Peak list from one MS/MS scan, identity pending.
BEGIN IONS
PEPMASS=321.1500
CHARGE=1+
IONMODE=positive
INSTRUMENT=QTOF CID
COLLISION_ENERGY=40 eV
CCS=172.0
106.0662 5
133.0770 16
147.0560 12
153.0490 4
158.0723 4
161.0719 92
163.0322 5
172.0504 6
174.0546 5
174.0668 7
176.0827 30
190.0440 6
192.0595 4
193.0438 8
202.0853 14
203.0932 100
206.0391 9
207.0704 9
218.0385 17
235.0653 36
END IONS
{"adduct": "[M+H]+", "neutral_mass": "320.1419", "precursor_ion": "C14H21N6OS+", "fragments": "176.0827 C9H10N3O+; 174.0668 C9H8N3O+; 161.0719 C9H9N2O+; 147.0560 C8H7N2O+; 133.0770 C8H9N2+", "formula": "C14H20N6OS", "rdbe": "8", "groups": "amide, pyrazole", "smiles": "CC(C)c1nsc(NCC2CCn3ncc(C(N)=O)c3C2)n1"}
